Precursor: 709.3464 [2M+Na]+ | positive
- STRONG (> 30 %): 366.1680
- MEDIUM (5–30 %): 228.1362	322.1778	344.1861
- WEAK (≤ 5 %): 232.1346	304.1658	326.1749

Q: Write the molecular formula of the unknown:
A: C20H25NO4
Q: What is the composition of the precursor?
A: C40H50N2NaO8+
Q: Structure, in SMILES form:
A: O=C(O)C1(C(=O)N2CCCC(CO)(Cc3ccccc3)C2)CC=CC1
Q: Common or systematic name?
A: 1-[3-benzyl-3-(hydroxymethyl)piperidine-1-carbonyl]cyclopent-3-ene-1-carboxylic acid
Q: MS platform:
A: Bruker timsTOF Pro 2
Q: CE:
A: 20/40/60 eV combined
Q: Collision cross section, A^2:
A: 255.7
